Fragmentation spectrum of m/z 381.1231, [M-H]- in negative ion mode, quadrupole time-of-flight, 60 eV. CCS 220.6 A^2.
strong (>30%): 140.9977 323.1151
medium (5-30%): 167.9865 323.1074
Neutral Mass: 382.1295
Formula: C18H23ClN2O5
Smiles: O=C(O)COc1ccc(NC(=O)C2COCCN2C2CCCC2)cc1Cl
Name: 2-[2-chloro-4-(4-cyclopentylmorpholine-3-amido)phenoxy]acetic acid
